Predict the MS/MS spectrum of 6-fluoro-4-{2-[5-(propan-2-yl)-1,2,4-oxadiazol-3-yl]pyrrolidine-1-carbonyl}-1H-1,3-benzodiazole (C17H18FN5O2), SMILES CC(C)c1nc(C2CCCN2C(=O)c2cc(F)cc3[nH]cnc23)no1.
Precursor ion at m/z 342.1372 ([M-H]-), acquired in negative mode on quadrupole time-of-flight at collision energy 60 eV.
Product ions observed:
strong (>30%): 111.0565 [C5H7N2O-]
medium (5-30%): 135.0360 [C7H4FN2-] 68.0019 [C2N2O-] 134.0285 [C7H3FN2-]
Collision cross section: 180.7
